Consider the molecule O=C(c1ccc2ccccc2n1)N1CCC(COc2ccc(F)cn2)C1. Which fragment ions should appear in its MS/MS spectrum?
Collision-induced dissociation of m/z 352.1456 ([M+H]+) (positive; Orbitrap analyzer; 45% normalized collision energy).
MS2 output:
128.0494(6)
146.0599(100)
174.0550(16)
185.0710(4)
239.1181(12)
